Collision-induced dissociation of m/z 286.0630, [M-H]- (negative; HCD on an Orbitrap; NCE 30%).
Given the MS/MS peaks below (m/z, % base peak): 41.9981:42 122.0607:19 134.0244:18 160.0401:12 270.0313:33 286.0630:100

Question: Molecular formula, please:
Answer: C16H14ClNO2
Question: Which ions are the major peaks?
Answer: 270.0313 C15H9ClNO2-, 160.0401 C9H6NO2-, 134.0244 C7H4NO2-, 122.0607 C7H8NO-, 41.9981 CNO-
Question: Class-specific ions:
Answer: 41.9981 = cyanate
Question: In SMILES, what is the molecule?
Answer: c1ccc(OC)cc1NC(=O)C=Cc1ccc(Cl)cc1
